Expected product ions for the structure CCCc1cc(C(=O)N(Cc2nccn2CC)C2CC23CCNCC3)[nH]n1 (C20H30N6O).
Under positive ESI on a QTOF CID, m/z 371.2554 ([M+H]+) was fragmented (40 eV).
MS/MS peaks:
81.046 10 C4H5N2+
97.077 5 C5H9N2+
109.077 100 C6H9N2+
122.097 14 C8H12N+
137.072 33 C7H9N2O+
245.140 6 C13H17N4O+
275.188 7 C15H23N4O+
